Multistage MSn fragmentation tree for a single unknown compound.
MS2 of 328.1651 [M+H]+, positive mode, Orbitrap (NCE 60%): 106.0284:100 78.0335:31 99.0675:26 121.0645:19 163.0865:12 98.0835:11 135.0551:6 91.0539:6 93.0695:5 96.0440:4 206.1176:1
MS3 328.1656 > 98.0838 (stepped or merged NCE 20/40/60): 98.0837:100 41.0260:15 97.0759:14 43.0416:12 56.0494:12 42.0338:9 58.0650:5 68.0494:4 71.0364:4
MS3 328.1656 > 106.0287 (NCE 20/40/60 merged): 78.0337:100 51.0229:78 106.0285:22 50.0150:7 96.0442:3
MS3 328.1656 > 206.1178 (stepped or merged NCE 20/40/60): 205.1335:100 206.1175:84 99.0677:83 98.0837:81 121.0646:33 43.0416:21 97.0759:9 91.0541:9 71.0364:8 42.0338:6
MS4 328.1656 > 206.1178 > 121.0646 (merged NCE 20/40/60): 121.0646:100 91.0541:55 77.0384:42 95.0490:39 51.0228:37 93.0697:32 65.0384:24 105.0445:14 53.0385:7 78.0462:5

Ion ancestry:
C18H22N3O3+ -(C13H12NO3)-> C5H10N2+
C18H22N3O3+ -(C12H18N2O2)-> C6H4NO+
C18H22N3O3+ -(C6H6N2O)-> C12H16NO2+ -(C4H7NO)-> C8H9O+
Formula: C18H21N3O3
Smiles: O(CC(=O)NCCCNC(=O)c1cccnc1)c1ccc(C)cc1
